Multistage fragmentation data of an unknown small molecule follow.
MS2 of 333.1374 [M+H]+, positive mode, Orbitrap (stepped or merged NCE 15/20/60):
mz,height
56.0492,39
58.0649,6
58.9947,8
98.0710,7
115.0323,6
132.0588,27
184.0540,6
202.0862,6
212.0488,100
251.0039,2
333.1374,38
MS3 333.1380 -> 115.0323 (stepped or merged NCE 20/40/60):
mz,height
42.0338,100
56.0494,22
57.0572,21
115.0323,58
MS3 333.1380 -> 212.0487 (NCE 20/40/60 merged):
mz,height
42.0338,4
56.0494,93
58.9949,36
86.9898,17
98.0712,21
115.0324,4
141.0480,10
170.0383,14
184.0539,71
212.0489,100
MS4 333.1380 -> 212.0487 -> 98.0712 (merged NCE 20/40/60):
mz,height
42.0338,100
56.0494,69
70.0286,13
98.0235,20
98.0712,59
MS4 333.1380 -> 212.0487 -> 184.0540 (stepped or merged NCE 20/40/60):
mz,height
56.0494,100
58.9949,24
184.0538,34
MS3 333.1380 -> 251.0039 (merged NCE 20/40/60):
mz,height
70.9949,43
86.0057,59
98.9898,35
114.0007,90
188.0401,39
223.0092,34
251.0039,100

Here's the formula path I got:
C16H21N4O2S+ -(C12H14N2O2)-> C4H7N2S+
C16H21N4O2S+ -(C8H11N)-> C8H10N3O2S+ -(C4H2O2S)-> C4H8N3+
C16H21N4O2S+ -(C8H11N)-> C8H10N3O2S+ -(CO)-> C7H10N3OS+
1. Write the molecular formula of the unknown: C16H20N4O2S
2. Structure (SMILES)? C1(=O)N=C(NN=C(C)C)SC1CC(=O)Nc1cc(C)cc(C)c1
